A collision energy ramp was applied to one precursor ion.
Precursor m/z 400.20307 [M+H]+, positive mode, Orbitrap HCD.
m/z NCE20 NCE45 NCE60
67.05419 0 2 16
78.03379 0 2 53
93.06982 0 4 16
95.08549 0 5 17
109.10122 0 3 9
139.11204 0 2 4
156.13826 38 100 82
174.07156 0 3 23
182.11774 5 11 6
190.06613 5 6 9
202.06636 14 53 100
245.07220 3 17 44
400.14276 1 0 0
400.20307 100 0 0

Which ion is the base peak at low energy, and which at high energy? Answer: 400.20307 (C22H27FN3O3+) and 202.06636 (C12H9FNO+), respectively.
Fragments: 245.07220 C13H10FN2O2+, 202.06636 C12H9FNO+, 182.11774 C10H16NO2+, 174.07156 C11H9FN+, 156.13826 C9H18NO+, 95.08549 C7H11+, 93.06982 C7H9+, 78.03379 C5H4N+
Formula: C22H26FN3O3
Smiles: O=C(NCc1ccc(Oc2cccnc2)c(F)c1)N1CCC(C2CCOCC2)C1
